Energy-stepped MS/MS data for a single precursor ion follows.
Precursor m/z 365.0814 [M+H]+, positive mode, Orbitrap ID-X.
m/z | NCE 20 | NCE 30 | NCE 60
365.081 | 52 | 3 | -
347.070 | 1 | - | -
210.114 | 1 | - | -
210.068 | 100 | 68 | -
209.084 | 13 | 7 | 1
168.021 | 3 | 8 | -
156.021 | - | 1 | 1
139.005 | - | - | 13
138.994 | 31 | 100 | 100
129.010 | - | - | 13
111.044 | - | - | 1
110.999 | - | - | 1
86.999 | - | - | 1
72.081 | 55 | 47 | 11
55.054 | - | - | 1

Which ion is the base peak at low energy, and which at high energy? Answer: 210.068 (C11H13ClNO+) and 138.994 (C7H4ClO+), respectively.
Fragments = 210.068 C11H13ClNO+; 209.084 C11H14ClN2+; 138.994 C7H4ClO+; 72.081 C4H10N+
Formula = C18H18Cl2N2O2
Smiles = O=C(NCCCCNC(=O)c1cccc(Cl)c1)c1cccc(Cl)c1
